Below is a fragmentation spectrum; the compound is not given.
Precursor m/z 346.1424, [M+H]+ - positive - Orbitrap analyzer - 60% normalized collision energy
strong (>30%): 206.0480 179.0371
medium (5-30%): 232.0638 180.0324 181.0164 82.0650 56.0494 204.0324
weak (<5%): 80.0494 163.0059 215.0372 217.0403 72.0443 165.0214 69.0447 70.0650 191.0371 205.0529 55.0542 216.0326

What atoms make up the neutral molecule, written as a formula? C17H20ClN5O
Structure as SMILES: O=C(CN1CCN(c2ccc3cc(Cl)cnc3n2)CC1)NC1CC1
